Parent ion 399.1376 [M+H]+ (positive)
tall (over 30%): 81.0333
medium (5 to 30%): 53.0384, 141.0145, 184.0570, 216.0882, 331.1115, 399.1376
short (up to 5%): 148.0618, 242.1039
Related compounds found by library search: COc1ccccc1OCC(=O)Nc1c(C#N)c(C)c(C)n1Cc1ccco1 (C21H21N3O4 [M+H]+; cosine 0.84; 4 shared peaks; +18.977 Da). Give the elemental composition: C19H16F2N6O2. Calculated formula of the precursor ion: C19H17F2N6O2+. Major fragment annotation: 331.1115 C15H13F2N6O+; 216.0882 C10H10N5O+; 184.0570 C9H8F2NO+; 148.0618 C6H6N5+; 141.0145 C7H3F2O+; 81.0333 C5H5O+; 53.0384 C4H5+. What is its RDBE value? 14. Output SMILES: O=C(NCCn1ncc2c(NCc3ccco3)ncnc21)c1ccc(F)cc1F. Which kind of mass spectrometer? Orbitrap ID-X. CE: NCE 20/30/60 merged.
